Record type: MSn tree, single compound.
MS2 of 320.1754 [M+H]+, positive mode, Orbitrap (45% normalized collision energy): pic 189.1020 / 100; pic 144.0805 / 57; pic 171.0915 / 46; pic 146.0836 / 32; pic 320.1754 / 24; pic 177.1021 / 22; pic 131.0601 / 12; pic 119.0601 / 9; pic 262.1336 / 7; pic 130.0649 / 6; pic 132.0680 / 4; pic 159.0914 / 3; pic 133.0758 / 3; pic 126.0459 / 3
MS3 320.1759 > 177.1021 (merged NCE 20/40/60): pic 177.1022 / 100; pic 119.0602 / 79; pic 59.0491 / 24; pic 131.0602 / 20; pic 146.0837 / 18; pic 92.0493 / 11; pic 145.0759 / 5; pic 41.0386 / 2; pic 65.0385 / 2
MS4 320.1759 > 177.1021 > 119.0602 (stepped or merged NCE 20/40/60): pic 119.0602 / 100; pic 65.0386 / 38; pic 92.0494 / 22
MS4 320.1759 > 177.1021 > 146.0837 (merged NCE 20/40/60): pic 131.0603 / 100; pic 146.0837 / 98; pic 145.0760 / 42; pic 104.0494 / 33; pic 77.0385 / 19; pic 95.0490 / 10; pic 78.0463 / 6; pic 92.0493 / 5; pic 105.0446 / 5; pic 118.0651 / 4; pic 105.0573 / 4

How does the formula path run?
C20H22N3O+ -(C10H9N)-> C10H13N2O+ -(C3H6O)-> C7H7N2+
C20H22N3O+ -(C10H9N)-> C10H13N2O+ -(CH3O)-> C9H10N2+
Give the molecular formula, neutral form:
C20H21N3O
Propose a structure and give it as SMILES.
c1(Cc2nc3ccccc3n2CC(C)O)c(C)[nH]c2ccccc12
